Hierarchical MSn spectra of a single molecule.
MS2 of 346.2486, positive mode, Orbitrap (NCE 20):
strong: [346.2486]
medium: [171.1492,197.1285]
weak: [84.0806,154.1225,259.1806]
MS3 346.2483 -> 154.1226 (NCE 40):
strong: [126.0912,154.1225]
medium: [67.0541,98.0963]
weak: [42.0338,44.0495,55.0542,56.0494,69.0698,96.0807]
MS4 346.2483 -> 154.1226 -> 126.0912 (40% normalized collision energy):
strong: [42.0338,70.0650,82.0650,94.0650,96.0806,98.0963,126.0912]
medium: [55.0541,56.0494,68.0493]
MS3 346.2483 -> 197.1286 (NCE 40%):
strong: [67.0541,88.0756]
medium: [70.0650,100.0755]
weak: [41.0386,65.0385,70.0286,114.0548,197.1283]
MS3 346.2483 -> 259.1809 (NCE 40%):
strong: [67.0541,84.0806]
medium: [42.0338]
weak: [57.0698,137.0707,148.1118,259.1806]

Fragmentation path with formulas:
C20H32N3O2+ -(C11H16N2O)-> C9H16NO+ -(C2H4)-> C7H12NO+
C20H32N3O2+ -(C10H15N)-> C10H17N2O2+
C20H32N3O2+ -(C4H9NO)-> C16H23N2O+
adduct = [M+H]+
formula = C20H31N3O2
smiles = CC(C)(C)c1ccc(NC(=O)NCC2(N3CCOCC3)CCC2)cc1
